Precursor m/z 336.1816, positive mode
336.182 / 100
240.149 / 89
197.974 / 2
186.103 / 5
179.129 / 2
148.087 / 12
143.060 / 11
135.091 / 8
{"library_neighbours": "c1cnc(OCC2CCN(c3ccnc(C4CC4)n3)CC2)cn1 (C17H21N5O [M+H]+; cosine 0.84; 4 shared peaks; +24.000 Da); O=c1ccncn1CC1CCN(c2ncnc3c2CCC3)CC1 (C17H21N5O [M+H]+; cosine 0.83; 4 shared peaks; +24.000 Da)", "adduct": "[M+H]+", "formula": "C19H21N5O", "rdbe": "12", "smiles": "c1cnc2ccc(CN3CCCC(COc4cnccn4)C3)cc2n1", "instrument": "Orbitrap ID-X", "collision_energy": "NCE 20"}
